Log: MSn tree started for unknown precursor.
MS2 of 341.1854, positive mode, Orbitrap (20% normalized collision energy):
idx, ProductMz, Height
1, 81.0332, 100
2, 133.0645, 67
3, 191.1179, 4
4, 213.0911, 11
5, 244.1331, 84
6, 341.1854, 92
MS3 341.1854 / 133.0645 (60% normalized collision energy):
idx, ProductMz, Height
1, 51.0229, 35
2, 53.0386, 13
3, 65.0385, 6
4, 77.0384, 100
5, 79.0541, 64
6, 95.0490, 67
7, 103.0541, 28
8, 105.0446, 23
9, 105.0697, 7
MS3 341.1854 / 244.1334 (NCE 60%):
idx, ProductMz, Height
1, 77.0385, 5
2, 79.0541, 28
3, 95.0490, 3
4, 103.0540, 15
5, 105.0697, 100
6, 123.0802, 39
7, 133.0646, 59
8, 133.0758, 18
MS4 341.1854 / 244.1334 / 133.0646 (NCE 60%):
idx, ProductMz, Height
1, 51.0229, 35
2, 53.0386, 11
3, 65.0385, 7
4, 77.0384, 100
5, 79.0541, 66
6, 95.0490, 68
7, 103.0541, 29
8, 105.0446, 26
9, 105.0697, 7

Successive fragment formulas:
C20H25N2O3+, minus C11H16N2O2 gives C9H9O+
C20H25N2O3+, minus C5H7NO gives C15H18NO2+, minus C6H9NO gives C9H9O+
Which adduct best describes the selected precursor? [M+H]+
What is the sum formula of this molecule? C20H24N2O3
Top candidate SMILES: Cc1cc(C)cc(C(=O)N2CCCC(C(=O)NCc3ccco3)C2)c1
Compound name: 1-(3,5-DIMETHYLBENZOYL)-N-[(FURAN-2-YL)METHYL]PIPERIDINE-3-CARBOXAMIDE
